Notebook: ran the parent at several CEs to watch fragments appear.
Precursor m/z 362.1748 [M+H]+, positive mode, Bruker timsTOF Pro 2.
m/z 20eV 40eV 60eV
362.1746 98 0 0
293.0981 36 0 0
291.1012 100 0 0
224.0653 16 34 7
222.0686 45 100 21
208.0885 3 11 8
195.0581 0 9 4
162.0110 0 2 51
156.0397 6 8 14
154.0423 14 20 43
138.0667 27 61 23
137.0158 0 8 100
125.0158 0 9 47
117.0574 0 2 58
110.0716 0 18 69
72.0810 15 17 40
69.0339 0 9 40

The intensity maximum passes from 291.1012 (C14H16ClN4O+) at low energy to 137.0158 (C8H6Cl+) at high energy.
{"formula": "C18H24ClN5O", "smiles": "O=C(CCCn1cncn1)NCC(c1ccccc1Cl)N1CCCC1"}
